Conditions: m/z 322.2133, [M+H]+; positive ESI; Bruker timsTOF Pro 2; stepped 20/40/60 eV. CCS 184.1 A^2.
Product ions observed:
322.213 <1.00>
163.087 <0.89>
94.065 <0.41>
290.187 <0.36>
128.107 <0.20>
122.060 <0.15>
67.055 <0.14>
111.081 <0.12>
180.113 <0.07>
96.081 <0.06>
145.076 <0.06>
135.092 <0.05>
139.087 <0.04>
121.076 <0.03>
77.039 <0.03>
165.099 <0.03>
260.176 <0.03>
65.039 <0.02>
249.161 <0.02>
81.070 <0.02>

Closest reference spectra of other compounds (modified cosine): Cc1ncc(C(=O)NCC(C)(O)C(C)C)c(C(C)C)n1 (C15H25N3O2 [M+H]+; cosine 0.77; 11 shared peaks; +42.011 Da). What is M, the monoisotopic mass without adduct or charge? 321.2052. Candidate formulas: C14H28FN3O4 (-1.1 ppm), C17H27N3O3 (+2.4 ppm), C11H28N7O2P (+5.6 ppm), C12H25F2N7O (-8.8 ppm); 14 CHNOPSFCl formulas within 10 ppm. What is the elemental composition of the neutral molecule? C17H27N3O3. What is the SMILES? COC1(C(C)NC(=O)c2cnc(C)nc2C(C)C)CCOCC1.
